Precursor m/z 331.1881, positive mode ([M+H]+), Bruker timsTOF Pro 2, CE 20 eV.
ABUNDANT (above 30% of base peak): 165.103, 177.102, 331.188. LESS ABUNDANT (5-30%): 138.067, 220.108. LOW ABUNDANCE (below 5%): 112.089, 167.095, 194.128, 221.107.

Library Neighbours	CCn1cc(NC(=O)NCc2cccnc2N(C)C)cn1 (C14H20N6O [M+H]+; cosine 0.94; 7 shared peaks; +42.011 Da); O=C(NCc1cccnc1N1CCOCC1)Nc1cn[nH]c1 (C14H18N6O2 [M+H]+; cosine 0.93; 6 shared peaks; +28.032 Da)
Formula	C16H22N6O2
Smiles	CCn1cc(NC(=O)NCc2cccnc2N2CCOCC2)cn1
Name	3-(1-ethyl-1H-pyrazol-4-yl)-1-{[2-(morpholin-4-yl)pyridin-3-yl]methyl}urea
